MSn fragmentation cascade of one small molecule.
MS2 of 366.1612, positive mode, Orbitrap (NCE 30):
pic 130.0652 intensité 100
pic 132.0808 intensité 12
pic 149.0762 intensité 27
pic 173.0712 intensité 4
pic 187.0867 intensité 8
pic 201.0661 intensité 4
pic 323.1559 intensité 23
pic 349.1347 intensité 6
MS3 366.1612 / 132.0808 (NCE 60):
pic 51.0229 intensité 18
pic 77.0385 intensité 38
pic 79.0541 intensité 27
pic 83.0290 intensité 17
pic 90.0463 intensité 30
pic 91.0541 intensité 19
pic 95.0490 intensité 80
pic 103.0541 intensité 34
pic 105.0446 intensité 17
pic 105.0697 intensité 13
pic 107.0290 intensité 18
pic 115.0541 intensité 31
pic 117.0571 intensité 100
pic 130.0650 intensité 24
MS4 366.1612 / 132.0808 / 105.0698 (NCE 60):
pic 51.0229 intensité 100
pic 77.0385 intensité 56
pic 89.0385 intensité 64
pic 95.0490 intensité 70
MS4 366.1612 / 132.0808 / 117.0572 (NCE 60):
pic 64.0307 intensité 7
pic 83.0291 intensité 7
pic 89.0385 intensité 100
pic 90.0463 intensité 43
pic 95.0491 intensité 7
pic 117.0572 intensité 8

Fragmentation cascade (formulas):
C21H21FN3O2+, minus C12H11FN2O2 gives C9H10N+, minus CHN gives C8H9+
C21H21FN3O2+, minus C12H11FN2O2 gives C9H10N+, minus CH3 gives C8H7N+
Which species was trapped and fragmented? [M+H]+. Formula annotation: C21H20FN3O2. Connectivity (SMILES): NC(=O)c1cn(CC(=O)N2CCCC2c2ccc(F)cc2)c2ccccc12.
